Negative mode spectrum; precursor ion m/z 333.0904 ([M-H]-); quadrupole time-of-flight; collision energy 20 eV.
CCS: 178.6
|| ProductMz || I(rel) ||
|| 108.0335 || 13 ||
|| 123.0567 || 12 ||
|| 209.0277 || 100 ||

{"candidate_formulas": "C16H18N2O4S (-3.1 ppm), C16H24ClFS2 (-4.6 ppm), C12H21ClF2O6 (-5.4 ppm); 87 CHNOPSFCl formulas within 10 ppm", "formula": "C16H18N2O4S", "smiles": "CCCS(=O)(=O)c1ccccc1C(=O)Nc1ccc(OC)nc1", "name": "N-(6-methoxypyridin-3-yl)-2-(propane-1-sulfonyl)benzamide"}
